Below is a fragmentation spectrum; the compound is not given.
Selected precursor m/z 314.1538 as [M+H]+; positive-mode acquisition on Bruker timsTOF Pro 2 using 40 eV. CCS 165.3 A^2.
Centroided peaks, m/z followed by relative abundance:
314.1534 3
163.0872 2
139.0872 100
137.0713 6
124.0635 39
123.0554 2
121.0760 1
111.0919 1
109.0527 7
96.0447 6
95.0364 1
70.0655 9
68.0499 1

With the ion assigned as [M+H]+, the free molecule has mass 314.1538 - 1.0073 = 313.1465.
Entry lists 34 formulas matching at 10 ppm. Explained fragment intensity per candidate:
C12H17F2N7O +0.8 ppm, 100%
C14H23N3O3S +1.6 ppm, 100%
C15H16FN7 +4.5 ppm, 100%
Both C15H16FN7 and C14H23N3O3S rationalize the MS/MS pattern to the same extent, and the correct formula is C14H23N3O3S (+1.6 ppm, RDBE 5).
Fragment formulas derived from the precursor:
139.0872 C7H11N2O+, loss of C7H13NO2S
137.0713 C7H9N2O+, loss of C7H15NO2S
124.0635 C6H8N2O+, loss of C8H16NO2S
109.0527 C6H7NO+, loss of C8H17N2O2S
96.0447 C5H6NO+, loss of C9H18N2O2S
70.0655 C4H8N+, loss of C10H16N2O3S; pyrrolinium (proline/pyrrolidine immonium)
Best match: N,N-dimethyl-3-{[1-(propane-1-sulfonyl)pyrrolidin-3-yl]oxy}pyridin-2-amine (C14H23N3O3S), SMILES CCCS(=O)(=O)N1CCC(Oc2cccnc2N(C)C)C1
Alternative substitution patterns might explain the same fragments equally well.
